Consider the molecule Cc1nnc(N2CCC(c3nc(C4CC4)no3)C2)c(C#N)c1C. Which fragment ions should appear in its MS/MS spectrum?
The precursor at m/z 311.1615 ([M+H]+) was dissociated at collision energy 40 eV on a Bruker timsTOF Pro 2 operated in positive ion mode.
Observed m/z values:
145.0636/0.05  149.0827/0.11 [C7H9N4+]  161.0826/0.28 [C8H9N4+]
173.0830/0.07 [C9H9N4+]  175.0623/0.06  184.0874/0.18 [C11H10N3+]
185.0858/0.07  186.0907/0.07  201.1140/0.25 [C11H13N4+]
211.0984/1.00  229.1091/0.26 [C12H13N4O+]
Ion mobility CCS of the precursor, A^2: 175.9
